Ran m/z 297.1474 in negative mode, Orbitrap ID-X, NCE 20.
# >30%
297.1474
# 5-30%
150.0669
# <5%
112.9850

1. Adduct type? [M-H]-
2. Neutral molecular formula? C15H18N6O
3. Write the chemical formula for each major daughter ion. 150.0669 C7H8N3O-
4. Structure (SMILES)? Cc1nn(C)c2ncc(C(=O)Nc3cc(C(C)C)[nH]n3)cc12
